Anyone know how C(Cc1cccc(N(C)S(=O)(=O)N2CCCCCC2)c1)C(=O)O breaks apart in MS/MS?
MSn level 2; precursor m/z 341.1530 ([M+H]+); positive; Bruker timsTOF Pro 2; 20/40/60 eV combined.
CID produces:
|| mass || Int. || label ||
|| 91.0547 || 21 || C7H7+ ||
|| 98.0969 || 48 || C6H12N+ ||
|| 100.1126 || 26 || C6H14N+ ||
|| 118.0654 || 56 || C8H8N+ ||
|| 119.0727 || 30 || C8H9N+ ||
|| 124.0760 || 31 ||  ||
|| 132.0810 || 40 || C9H10N+ ||
|| 134.0967 || 59 || C9H12N+ ||
|| 136.0761 || 46 || C8H10NO+ ||
|| 160.0761 || 50 || C10H10NO+ ||
|| 161.0836 || 100 || C10H11NO+ ||
|| 178.0866 || 74 || C10H12NO2+ ||
|| 179.0942 || 95 || C10H13NO2+ ||
|| 259.1807 || 60 ||  ||
|| 277.1912 || 27 ||  ||
|| 341.1535 || 24 || C16H25N2O4S+ ||
